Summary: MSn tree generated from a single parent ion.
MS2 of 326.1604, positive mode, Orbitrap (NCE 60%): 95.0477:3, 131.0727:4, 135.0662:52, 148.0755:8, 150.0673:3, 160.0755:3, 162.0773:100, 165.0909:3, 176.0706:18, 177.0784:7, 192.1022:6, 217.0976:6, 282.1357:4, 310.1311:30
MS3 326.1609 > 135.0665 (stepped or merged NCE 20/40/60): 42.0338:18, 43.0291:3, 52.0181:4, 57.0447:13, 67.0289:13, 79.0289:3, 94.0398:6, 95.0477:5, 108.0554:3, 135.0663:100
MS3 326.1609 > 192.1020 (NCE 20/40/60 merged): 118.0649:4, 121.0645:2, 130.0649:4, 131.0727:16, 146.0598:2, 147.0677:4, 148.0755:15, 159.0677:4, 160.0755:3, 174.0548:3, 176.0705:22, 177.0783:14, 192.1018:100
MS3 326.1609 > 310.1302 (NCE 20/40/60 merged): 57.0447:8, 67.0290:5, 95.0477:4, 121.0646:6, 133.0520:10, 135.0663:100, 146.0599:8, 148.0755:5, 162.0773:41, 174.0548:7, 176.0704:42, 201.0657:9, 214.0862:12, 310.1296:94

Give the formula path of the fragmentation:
C17H20N5O2+ -(C11H13NO2)-> C6H7N4+
C17H20N5O2+ -(C6H6N4)-> C11H14NO2+
C17H20N5O2+ -(CH4)-> C16H16N5O2+
Q: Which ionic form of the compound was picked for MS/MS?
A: [M+H]+
Q: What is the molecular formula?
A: C17H19N5O2
Q: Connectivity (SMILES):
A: COc1cc2c(cc1OC)CN(c1ccc3nnc(C)n3n1)CC2
